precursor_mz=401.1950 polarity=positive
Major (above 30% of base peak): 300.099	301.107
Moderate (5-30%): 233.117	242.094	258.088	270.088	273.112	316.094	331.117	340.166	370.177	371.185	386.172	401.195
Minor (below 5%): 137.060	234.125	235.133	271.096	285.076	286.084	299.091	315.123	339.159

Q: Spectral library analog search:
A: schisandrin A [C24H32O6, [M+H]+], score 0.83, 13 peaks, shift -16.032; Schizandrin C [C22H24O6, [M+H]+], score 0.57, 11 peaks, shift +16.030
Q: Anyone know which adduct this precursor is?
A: [M+H]+
Q: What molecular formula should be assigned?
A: C23H28O6
Q: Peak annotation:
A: 331.117 C18H19O6+, 301.107 C17H17O5+, 300.099 C17H16O5+
Q: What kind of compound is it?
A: Hydrolyzable tannins
Q: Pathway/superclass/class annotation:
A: Shikimates and Phenylpropanoids; Lignans; Dibenzocyclooctadienes lignans
Q: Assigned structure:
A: COc1cc2c(c(OC)c1OC)-c1c(cc3c(c1OC)OCO3)CC(C)C(C)C2
Q: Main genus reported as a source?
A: Schisandra
Q: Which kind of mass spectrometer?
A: Orbitrap ID-X
Q: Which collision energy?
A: NCE 30
